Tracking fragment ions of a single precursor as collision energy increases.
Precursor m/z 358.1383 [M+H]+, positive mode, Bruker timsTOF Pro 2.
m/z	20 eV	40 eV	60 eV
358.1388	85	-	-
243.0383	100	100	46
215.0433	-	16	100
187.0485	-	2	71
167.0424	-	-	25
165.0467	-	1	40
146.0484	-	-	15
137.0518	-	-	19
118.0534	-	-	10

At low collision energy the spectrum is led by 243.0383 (C10H6F3N2O2+); at high energy, 215.0433 (C9H6F3N2O+) takes over.
1. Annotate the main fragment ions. 243.0383 C10H6F3N2O2+, 215.0433 C9H6F3N2O+, 187.0485 C8H6F3N2+
2. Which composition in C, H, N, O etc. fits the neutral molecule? C16H18F3N3O3
3. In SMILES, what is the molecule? CN(CC1CCCO1)C(=O)c1ccc2c(c1)[nH]c(=O)n2CC(F)(F)F
4. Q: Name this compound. N-methyl-2-oxo-N-[(oxolan-2-yl)methyl]-1-(2,2,2-trifluoroethyl)-2,3-dihydro-1H-1,3-benzodiazole-5-carboxamide
